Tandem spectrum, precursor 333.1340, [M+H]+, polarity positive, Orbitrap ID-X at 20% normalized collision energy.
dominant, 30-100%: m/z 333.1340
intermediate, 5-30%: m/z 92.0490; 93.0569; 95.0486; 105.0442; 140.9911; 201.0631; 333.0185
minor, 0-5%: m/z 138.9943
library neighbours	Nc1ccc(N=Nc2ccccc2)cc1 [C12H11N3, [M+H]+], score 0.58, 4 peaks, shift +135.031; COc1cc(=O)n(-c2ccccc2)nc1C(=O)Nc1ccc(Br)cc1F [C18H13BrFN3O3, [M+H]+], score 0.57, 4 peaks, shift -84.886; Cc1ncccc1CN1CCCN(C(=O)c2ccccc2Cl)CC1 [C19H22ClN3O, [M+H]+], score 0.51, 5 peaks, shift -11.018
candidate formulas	C11H20N6O4S (+0.1 ppm), C9H14F2N10O2 (-0.6 ppm), C19H16N4O2 (-1.8 ppm), C12H13FN10O (+2.8 ppm), C14H19F3N4S (-4.6 ppm); 34 CHNOPSFCl formulas within 5 ppm
formula	C19H16N4O2
